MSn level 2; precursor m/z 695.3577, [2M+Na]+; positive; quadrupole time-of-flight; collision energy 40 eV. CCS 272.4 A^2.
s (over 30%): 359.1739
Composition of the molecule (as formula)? C21H24N2O2. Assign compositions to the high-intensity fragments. 359.1739 C21H24N2NaO2+.
